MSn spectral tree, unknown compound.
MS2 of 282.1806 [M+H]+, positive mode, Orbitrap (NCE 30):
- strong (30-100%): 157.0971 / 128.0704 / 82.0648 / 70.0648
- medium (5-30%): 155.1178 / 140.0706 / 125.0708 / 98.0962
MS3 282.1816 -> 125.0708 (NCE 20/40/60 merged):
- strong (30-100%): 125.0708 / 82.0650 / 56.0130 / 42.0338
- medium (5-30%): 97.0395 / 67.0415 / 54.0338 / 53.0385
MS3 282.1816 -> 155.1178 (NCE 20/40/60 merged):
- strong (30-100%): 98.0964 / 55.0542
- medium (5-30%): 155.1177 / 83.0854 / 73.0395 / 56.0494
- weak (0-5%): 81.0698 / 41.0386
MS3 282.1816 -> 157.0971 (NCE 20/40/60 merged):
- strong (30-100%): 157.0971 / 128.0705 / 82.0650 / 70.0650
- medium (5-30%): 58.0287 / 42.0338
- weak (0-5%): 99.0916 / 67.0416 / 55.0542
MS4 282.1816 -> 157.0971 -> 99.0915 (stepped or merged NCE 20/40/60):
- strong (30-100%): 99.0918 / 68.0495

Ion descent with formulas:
C14H24N3O3+ -(C8H15NO2)-> C6H9N2O+
C14H24N3O3+ -(C6H9NO2)-> C8H15N2O+
C14H24N3O3+ -(C7H11NO)-> C7H13N2O2+ -(C2H2O2)-> C5H11N2+
FORMULA	C14H23N3O3
SMILES	O=C1COC2(CCN(C(=O)NC3CCCCC3)CC2)N1
NAME	N-cyclohexyl-3-oxo-1-oxa-4,8-diazaspiro[4.5]decane-8-carboxamide
